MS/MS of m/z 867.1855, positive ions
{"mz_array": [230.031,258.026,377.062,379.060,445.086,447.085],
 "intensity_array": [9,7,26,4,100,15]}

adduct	[2M+Na]+
neutral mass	422.0970
formula	C19H22N2O5S2
precursor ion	C38H44N4NaO10S4+
smiles	CCOC(=O)c1ccccc1NC(=O)C1CCCN(S(=O)(=O)c2cccs2)C1
instrument	Bruker timsTOF Pro 2
collision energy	60 eV
ccs	279.6
